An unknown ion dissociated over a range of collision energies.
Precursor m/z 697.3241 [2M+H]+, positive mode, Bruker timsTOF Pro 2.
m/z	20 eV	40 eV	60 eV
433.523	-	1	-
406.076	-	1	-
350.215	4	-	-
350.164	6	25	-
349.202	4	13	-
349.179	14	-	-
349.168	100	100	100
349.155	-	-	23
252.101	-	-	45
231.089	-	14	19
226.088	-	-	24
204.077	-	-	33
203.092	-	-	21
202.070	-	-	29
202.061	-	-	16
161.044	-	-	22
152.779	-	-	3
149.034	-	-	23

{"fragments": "252.101 C16H14NO2+, 231.089 C11H11N4O2+, 204.077 C10H10N3O2+, 203.092 C10H11N4O+, 202.061 C10H8N3O2+, 149.034 C7H5N2O2+", "formula": "C20H20N4O2", "smiles": "Cc1ccc(C2CC2NC(=O)c2ccc(=O)n(-c3cnn(C)c3)c2)cc1"}
